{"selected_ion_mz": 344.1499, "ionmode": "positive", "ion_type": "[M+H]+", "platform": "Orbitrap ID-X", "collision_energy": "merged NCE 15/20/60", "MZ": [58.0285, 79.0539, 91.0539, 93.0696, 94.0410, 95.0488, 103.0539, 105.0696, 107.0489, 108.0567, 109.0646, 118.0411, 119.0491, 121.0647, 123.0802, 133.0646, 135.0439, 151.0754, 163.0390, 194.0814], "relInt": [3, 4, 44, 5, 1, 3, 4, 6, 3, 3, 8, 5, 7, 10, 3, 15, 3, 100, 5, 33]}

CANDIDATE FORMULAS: C12H18F5N5O (-1.5 ppm), C19H21NO5 (+1.9 ppm), C17H26FNOS2 (-4.0 ppm), C9H19F6N5O2 (-4.9 ppm); 25 CHNOPSFCl formulas within 5 ppm
FORMULA: C19H21NO5
FRAGMENTS: 194.0814 C10H12NO3+; 151.0754 C9H11O2+; 133.0646 C9H9O+; 121.0647 C8H9O+; 91.0539 C7H7+
SMILES: COc1ccc(C(CO)N(C)C(=O)c2cc(C(=O)O)ccc2C)cc1
